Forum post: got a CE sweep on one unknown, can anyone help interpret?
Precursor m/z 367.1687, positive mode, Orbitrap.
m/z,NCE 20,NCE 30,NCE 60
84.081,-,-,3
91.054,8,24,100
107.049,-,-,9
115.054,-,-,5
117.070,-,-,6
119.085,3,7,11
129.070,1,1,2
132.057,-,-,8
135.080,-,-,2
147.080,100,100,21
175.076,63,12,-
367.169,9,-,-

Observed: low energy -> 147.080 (C10H11O+) base peak; high energy -> 91.054 (C7H7+) base peak.
Question: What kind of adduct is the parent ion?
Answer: [M+H]+
Question: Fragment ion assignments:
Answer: 175.076 C11H11O2+, 147.080 C10H11O+, 119.085 C9H11+, 91.054 C7H7+
Question: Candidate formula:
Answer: C18H26N2O4S
Question: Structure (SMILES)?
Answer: CCS(=O)(=O)N1CCC(NC(=O)C2(c3ccccc3OC)CC2)CC1
Question: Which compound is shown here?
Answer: N-[1-(ethanesulfonyl)piperidin-4-yl]-1-(2-methoxyphenyl)cyclopropane-1-carboxamide
